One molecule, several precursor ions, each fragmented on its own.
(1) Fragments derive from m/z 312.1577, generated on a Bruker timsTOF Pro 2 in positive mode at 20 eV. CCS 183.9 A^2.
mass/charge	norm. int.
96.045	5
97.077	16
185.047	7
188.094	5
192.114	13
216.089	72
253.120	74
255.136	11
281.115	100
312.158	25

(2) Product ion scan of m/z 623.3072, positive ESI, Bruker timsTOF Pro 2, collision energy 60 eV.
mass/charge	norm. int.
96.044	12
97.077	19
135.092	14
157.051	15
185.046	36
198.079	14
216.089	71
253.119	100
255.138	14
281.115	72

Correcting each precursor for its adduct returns 311.1504 from 312.1577 as [M+H]+, 311.1500 from 623.3072 as [2M+H]+.
Q: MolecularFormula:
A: C15H17N7O
Q: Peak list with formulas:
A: from the [2M+H]+ precursor, 281.115 C14H13N6O+; 253.119 C13H13N6+; 216.089 C10H10N5O+; 185.046 C9H5N4O+; 97.077 C5H9N2+
Q: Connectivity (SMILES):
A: Cc1c(C2C(Nc3cnc(C#N)cn3)CC(=O)N2C)cnn1C
